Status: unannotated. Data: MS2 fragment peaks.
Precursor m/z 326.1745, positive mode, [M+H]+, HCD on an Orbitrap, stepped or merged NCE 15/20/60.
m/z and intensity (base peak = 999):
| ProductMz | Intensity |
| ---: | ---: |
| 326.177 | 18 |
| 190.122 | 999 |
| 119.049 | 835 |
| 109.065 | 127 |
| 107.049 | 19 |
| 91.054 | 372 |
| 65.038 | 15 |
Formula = C20H23NO3
Smiles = C(C)C(COC(=O)c1ccccc1C)NC(=O)c1ccccc1C
